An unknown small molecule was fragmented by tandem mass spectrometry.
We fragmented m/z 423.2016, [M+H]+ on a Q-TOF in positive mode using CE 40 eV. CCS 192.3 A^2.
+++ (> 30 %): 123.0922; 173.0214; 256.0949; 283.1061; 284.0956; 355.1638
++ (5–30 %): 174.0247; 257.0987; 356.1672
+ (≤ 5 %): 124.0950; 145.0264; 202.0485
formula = C21H25F3N4O2
smiles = CC(CNC(=O)C1CCN(C(=O)c2ccc(C(F)(F)F)cc2)CC1)Cn1cccn1
